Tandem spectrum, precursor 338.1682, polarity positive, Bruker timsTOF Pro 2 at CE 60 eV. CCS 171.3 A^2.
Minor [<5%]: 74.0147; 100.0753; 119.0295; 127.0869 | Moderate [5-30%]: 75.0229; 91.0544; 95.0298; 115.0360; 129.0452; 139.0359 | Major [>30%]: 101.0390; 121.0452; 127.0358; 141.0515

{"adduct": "[M+H]+", "neutral_mass": "337.1602", "precursor_ion": "C17H22F2N3O2+", "fragments": "141.0515 C8H7F2+; 121.0452 C8H6F+; 101.0390 C8H5+", "diagnostic_ions": "91.0544 = benzyl/tropylium", "formula": "C17H21F2N3O2", "rdbe": "8", "groups": "amide, benzene ring, aryl fluoride", "smiles": "CC(NC(=O)CCc1cccc(F)c1F)c1nc(C(C)(C)C)no1"}
